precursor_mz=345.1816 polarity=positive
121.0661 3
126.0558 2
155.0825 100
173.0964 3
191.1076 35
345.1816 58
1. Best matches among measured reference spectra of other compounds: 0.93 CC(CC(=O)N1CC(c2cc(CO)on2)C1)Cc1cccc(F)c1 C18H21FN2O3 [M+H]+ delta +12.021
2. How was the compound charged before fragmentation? [M+H]+
3. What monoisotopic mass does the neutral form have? 344.1736
4. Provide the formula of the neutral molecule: C19H24N2O4
5. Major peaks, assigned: 191.1076 C12H15O2+; 155.0825 C7H11N2O2+; 121.0661 C8H9O+
6. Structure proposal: c1(OC)ccccc1CC(C)CC(=O)N1CC(c2cc(CO)on2)C1
7. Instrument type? Bruker timsTOF Pro 2
8. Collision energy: 20 eV
9. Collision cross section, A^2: 186.7
